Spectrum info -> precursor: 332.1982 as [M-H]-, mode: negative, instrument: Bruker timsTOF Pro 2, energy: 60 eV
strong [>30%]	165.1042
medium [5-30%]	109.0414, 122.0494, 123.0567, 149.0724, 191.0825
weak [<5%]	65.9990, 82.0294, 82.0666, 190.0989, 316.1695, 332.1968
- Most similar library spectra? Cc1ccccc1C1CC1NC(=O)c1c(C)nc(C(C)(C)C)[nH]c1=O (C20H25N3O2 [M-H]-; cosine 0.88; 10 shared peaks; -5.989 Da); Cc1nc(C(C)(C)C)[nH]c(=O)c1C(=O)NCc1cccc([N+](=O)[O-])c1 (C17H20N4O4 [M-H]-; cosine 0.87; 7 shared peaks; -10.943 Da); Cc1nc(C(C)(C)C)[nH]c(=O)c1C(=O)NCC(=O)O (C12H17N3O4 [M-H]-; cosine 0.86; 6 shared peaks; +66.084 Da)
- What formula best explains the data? C18H27N3O3
- Fragment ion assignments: 191.0825 C10H11N2O2-, 165.1042 C9H13N2O-, 149.0724 C8H9N2O-, 109.0414 C5H5N2O-
- Annotated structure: C1CC(NC(=O)c2c(C)nc(C(C)(C)C)[nH]c2=O)C2CCOC2C1
